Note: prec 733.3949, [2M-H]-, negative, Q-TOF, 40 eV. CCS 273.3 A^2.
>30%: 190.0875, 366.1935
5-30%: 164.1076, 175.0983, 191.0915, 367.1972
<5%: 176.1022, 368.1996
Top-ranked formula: C20H25N5O2
What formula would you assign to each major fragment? 366.1935 C20H24N5O2-, 190.0875 C11H12NO2-, 175.0983 C9H11N4-, 164.1076 C10H14NO-
Structural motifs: phenol; urea; benzene ring; pyridine; pyrazole
Structure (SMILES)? CC(CCc1ccc(O)cc1)NC(=O)Nc1cnc2c(cnn2C(C)C)c1
